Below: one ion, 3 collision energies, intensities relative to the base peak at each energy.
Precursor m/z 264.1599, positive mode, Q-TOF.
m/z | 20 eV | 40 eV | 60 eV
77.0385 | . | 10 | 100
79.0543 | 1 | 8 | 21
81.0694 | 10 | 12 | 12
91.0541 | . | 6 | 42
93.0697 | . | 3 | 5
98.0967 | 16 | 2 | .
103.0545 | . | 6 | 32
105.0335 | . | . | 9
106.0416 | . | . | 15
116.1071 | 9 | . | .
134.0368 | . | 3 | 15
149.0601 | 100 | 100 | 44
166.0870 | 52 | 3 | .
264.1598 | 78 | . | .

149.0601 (C9H9O2+) dominates at low energy and 77.0385 (C6H5+) at high energy.
adduct	[M+H]+
formula	C15H21NO3
smiles	CCc1ccc(C(=O)NC2CC(O)C2(C)C)c(O)c1
